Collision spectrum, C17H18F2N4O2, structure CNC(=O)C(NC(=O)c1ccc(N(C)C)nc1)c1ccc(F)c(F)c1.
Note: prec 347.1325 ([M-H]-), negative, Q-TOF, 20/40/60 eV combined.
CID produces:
- TALL (30-100%): 290.1115
- MEDIUM (5-30%): 113.0209 121.0773 140.0315 168.0262 347.1335
- SHORT (0-5%): 316.0897
CCS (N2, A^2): 187.1
